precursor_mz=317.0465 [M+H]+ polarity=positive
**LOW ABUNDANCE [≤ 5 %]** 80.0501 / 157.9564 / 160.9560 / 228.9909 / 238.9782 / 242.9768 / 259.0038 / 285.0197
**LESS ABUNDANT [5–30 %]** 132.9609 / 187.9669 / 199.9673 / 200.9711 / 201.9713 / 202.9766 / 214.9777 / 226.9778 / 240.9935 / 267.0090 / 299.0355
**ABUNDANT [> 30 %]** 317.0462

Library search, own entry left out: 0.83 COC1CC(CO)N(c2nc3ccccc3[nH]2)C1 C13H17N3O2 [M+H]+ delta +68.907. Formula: C13H14Cl2N2O3. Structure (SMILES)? COC1CC(CO)N(c2nc3cc(Cl)cc(Cl)c3o2)C1. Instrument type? Bruker timsTOF Pro 2. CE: 20/40/60 eV combined. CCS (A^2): 169.6.
